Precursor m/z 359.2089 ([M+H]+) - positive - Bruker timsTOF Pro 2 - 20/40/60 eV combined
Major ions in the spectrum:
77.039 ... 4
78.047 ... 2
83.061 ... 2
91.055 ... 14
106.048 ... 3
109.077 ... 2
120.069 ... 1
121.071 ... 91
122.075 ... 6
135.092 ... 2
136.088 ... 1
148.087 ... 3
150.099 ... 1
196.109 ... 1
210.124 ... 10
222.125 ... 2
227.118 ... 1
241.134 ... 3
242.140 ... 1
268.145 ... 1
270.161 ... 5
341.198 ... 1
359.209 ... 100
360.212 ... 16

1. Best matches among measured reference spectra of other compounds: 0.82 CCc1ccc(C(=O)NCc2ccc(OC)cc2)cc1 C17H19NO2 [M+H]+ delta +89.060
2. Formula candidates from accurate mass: C13H32Cl2N6O (+0.4 ppm), C12H26N10OS (+1.2 ppm), C19H26N4O3 (+3.2 ppm), C17H25F3N4O (+10.0 ppm); 44 CHNOPSFCl formulas within 10 ppm
3. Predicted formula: C19H26N4O3
4. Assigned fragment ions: 270.161 C16H20N3O+, 210.124 C10H16N3O2+, 91.055 C7H7+, 77.039 C6H5+
5. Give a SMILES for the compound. O=C(COC)NC1CN(Cc2cccc(OC)c2)CC1c1nccn1C
